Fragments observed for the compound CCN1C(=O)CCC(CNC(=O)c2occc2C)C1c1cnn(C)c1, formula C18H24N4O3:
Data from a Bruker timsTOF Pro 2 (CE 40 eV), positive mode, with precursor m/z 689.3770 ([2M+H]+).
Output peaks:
133.076 <6> C8H9N2+ / 175.086 <3> C10H11N2O+ /
208.144 <28> C11H18N3O+ / 220.145 <100> C12H18N3O+ /
345.192 <5> C18H25N4O3+
